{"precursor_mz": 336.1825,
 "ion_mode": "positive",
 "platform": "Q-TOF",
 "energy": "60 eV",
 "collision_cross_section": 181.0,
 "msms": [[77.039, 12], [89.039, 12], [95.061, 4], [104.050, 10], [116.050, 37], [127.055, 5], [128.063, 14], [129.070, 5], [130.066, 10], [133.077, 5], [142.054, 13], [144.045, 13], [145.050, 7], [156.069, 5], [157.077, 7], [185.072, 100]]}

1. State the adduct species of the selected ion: [M+H]+
2. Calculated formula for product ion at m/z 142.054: C9H6N2+
3. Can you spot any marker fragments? 77.039 = phenyl
4. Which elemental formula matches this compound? C19H21N5O
5. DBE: 12
6. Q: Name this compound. 3-methyl-4-[2-(1-methyl-1H-pyrazol-4-yl)pyrrolidine-1-carbonyl]-1-phenyl-1H-pyrazole
7. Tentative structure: Cc1nn(-c2ccccc2)cc1C(=O)N1CCCC1c1cnn(C)c1
